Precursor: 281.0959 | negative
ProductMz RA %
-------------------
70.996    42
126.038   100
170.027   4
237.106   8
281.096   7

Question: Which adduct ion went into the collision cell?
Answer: [M-H]-
Question: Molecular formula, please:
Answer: C13H18N2O3S
Question: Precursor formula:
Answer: C13H17N2O3S-
Question: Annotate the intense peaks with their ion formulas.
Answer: 237.106 C12H17N2OS-, 126.038 C6H8NS-
Question: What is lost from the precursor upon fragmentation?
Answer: CO2 (carbon dioxide) to 237.106
Question: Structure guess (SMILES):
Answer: C(=O)(O)C1(C)CCN(C(=O)c2sc(CC)nc2C)C1
Question: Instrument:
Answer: Orbitrap ID-X
Question: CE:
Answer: 30% (normalized)
